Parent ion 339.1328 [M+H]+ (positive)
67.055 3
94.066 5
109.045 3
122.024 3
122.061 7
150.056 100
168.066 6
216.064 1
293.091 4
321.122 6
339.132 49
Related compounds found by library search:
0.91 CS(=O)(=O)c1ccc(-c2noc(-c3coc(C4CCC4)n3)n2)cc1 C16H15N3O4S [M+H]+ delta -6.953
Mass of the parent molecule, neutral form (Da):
338.1242
Candidate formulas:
C14H27ClN2OS2 (+0.6 ppm), C17H17F3N2O2 (+3.9 ppm), C20H16F2N2O (+7.3 ppm); 68 CHNOPSFCl formulas within 10 ppm
Formula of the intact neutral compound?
C17H17F3N2O2
Annotate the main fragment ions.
321.122 C17H16F3N2O+, 293.091 C15H12F3N2O+, 150.056 C8H8NO2+
Which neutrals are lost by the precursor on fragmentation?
H2O (water) to 321.122
Please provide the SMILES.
O=C(Nc1ccc(CCC(F)(F)F)cc1)c1coc(C2CCC2)n1
Instrument:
Bruker timsTOF Pro 2
CE:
stepped 20/40/60 eV
